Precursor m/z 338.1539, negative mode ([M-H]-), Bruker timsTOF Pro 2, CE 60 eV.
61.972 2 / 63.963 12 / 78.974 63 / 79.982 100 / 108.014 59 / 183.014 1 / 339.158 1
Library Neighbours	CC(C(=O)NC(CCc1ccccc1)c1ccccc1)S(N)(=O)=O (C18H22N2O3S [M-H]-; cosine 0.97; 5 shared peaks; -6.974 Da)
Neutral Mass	339.1617
Formula	C16H25N3O3S
Groups	amide, tertiary amine, sulfonamide, benzene ring, pyrrolidine
Smiles	CCS(=O)(=O)NCCNC(=O)c1ccc(CN2CCCC2)cc1
